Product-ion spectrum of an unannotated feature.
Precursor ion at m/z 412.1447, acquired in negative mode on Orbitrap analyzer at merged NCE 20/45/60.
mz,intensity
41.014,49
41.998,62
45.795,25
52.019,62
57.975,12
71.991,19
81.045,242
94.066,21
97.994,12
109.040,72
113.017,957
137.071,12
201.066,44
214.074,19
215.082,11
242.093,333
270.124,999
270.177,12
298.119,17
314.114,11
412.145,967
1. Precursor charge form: [M-H]-
2. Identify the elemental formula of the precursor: C20H22N5O3S-
3. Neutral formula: C20H23N5O3S
4. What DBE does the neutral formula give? 12
5. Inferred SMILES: Cc1csc(NC(=O)CN2CCC3(CC2)NC(=O)N(Cc2ccccc2)C3=O)n1
